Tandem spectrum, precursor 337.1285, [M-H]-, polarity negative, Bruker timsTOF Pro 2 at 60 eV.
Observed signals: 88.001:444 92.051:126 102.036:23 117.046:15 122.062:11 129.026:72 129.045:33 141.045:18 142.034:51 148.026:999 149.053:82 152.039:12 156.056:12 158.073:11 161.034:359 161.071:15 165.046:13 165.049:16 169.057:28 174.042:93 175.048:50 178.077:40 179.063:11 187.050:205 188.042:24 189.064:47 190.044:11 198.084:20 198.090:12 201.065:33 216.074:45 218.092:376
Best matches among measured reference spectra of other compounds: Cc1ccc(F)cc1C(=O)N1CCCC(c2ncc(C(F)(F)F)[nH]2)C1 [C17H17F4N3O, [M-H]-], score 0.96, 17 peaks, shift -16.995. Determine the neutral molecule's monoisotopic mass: 338.1354. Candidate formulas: C16H17F3N4O (+1.0 ppm), C11H15FN10O2 (-1.7 ppm), C13H26N2O4S2 (+7.0 ppm), C16H23ClN4S (+7.6 ppm); 60 CHNOPSFCl formulas within 10 ppm. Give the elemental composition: C16H17F3N4O. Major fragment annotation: 218.092 C9H11F3N3-; 187.050 C8H6F3N2-; 161.034 C6H4F3N2-; 148.026 C5H3F3N2-; 92.051 C6H6N-. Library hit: 2-methyl-3-{3-[5-(trifluoromethyl)-1H-imidazol-2-yl]piperidine-1-carbonyl}pyridine. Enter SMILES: Cc1ncccc1C(=O)N1CCCC(c2ncc(C(F)(F)F)[nH]2)C1.
